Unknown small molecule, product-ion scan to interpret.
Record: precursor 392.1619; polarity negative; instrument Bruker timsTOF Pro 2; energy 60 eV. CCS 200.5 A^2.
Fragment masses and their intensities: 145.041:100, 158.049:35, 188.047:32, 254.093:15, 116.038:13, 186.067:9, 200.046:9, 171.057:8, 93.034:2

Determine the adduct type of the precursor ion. [M-H]-. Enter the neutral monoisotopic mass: 393.1689. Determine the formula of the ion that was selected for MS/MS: C22H22N3O4-. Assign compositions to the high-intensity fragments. 254.093 C14H12N3O2-, 188.047 C9H6N3O2-, 186.067 C10H8N3O-, 145.041 C8H5N2O-, 116.038 C7H4N2-. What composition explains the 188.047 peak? C9H6N3O2-. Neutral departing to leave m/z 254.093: C8H10O2. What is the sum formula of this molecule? C22H23N3O4. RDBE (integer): 13. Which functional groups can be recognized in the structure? amide; methoxy; benzene ring; piperidine. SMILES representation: c1cccc(COC2CCN(C(=O)c3n[nH]c4ccccc4c3=O)CC2)c1OC.
